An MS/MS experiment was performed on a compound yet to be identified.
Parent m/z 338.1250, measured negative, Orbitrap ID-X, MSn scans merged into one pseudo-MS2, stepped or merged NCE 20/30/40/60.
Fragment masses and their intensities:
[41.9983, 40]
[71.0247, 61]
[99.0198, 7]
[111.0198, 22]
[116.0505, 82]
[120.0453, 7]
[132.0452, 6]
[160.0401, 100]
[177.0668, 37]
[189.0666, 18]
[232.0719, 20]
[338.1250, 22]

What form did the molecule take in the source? [M-H]-
To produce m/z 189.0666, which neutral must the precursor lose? C7H7N3O
So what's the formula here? C17H17N5O3
Calc. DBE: 12
What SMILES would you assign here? Cn1cccc1-c1noc(CNC(=O)CNC(=O)c2ccccc2)n1
